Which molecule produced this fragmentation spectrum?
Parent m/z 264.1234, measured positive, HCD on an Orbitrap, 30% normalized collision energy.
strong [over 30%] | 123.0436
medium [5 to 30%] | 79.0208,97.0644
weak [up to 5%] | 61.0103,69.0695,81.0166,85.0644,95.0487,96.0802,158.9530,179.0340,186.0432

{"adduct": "[M+H-H2O]+", "formula": "C14H19NO5", "smiles": "Cc1cc(C(=O)NCC2(C(=O)O)CCOCC2)c(C)o1"}
